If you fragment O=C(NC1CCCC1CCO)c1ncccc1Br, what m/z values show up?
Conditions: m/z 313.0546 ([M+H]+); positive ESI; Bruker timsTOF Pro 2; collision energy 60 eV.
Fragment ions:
[67.0542, 12] C5H7+,[76.0185, 14] C5H2N+,[77.0387, 3] C6H5+,[93.0706, 5] C7H9+,[95.0858, 12] C7H11+,[155.9447, 100] C5H3BrN+,[183.9399, 5] C6H3BrNO+
